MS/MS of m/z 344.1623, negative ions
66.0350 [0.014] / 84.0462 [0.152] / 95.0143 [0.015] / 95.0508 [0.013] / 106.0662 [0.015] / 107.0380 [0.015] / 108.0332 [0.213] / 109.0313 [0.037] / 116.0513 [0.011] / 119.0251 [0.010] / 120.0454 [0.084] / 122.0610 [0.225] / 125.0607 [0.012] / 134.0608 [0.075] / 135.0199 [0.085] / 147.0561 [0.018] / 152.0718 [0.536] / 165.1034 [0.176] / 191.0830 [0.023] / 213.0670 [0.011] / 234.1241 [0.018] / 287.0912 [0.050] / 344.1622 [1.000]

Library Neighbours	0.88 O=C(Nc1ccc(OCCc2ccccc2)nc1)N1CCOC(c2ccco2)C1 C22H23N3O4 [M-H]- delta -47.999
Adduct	[M-H]-
Candidate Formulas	C18H23N3O4 (+2.1 ppm), C9H22F3N9S (+7.2 ppm), C17H26F2NO2P (+7.7 ppm); 48 CHNOPSFCl formulas within 10 ppm
Formula	C18H23N3O4
Fragments	152.0718 C8H10NO2-; 122.0610 C7H8NO-; 108.0332 C5H4N2O-
Groups	urea; pyridine; morpholine; furan
Name	2-(furan-2-yl)-N-[6-(2-methylpropoxy)pyridin-3-yl]morpholine-4-carboxamide
Smiles	CC(C)COc1ccc(NC(=O)N2CCOC(c3ccco3)C2)cn1
Instrument	Bruker timsTOF Pro 2
Collision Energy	20/40/60 eV combined
Ccs	195.3
